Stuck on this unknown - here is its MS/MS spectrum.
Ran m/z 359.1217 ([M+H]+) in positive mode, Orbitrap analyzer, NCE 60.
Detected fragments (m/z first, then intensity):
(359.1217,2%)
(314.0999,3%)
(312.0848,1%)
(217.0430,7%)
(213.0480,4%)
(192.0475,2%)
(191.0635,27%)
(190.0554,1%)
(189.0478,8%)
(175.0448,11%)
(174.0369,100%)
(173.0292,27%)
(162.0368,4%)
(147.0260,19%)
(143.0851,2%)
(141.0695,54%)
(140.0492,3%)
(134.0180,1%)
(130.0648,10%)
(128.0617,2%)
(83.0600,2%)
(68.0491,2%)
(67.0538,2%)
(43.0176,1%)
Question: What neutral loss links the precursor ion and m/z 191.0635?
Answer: C12H8O
Question: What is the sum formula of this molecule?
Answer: C22H18N2OS
Question: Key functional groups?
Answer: amide, benzene ring, pyridine, thiophene
Question: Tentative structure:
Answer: O=C(Cc1cccc2ccccc12)NCc1cncc(-c2ccsc2)c1
